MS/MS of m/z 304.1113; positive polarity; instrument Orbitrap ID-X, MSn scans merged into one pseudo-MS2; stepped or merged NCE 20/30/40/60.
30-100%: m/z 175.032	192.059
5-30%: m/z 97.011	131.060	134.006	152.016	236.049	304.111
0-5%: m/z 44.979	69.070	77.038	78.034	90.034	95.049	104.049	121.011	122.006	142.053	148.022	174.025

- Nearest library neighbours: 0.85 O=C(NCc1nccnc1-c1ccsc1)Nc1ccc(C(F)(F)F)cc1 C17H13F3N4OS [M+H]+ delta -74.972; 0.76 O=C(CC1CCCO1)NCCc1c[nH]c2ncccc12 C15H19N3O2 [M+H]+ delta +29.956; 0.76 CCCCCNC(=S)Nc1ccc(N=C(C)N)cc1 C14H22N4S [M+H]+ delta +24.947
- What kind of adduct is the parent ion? [M+H]+
- Formula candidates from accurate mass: C15H17N3O2S (-0.4 ppm), C12H18FN3O3S (-4.2 ppm), C8H14FN9OS (+4.7 ppm); 22 CHNOPSFCl formulas within 5 ppm
- What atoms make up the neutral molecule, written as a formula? C15H17N3O2S
- What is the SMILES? O=C(NCc1nccnc1-c1ccsc1)OC1CCCC1
